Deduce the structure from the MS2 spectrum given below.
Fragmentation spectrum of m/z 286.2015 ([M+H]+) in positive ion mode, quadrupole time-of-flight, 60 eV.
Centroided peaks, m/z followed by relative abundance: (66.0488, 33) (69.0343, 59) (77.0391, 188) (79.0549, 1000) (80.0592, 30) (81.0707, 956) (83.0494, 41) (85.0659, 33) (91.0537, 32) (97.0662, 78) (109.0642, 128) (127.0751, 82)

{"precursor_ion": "C15H28NO4+", "fragments": "127.0751 C7H11O2+, 109.0642 C7H9O+, 81.0707 C6H9+, 79.0549 C6H7+, 77.0391 C6H5+", "formula": "C15H27NO4", "rdbe": "3", "smiles": "CCOC(=O)CN(C(=O)C1CCOC(C)C1)C(C)(C)C"}
